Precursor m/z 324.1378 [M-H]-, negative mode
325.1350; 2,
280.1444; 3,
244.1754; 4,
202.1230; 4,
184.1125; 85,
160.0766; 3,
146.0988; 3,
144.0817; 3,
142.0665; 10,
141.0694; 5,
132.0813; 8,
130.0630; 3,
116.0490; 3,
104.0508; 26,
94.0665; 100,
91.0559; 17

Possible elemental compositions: C16H16FN7 (-0.1 ppm), C13H25FNO5P (-1.1 ppm), C17H24ClNO3 (+1.9 ppm), C13H25F2N3S2 (-2.2 ppm), C23H19NO (-4.9 ppm); 37 CHNOPSFCl formulas within 10 ppm
Proposed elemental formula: C17H24ClNO3
Which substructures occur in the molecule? carboxylic acid, tertiary amine, benzene ring, aryl chloride
Can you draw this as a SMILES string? CCCOC1CCCN(Cc2cc(C(=O)O)ccc2Cl)CC1
Which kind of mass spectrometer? Bruker timsTOF Pro 2
Energy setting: 40 eV
CCS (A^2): 184.2
